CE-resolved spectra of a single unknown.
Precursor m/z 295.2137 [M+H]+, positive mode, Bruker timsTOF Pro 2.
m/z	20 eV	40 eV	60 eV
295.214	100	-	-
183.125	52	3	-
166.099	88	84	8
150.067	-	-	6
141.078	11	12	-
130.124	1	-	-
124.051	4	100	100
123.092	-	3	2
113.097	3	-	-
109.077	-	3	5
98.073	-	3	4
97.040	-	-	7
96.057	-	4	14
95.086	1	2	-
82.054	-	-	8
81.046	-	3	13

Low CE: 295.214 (C15H27N4O2+) most intense. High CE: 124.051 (C5H6N3O+) most intense.
Which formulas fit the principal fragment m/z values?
183.125 C8H15N4O+, 166.099 C8H12N3O+, 141.078 C5H9N4O+, 124.051 C5H6N3O+, 96.057 C4H6N3+, 81.046 C4H5N2+
Which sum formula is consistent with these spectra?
C15H26N4O2
Substance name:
1-(4-ethyloxan-4-yl)-3-[1-methyl-3-(propan-2-yl)-1H-pyrazol-4-yl]urea
Proposed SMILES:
CCC1(NC(=O)Nc2cn(C)nc2C(C)C)CCOCC1
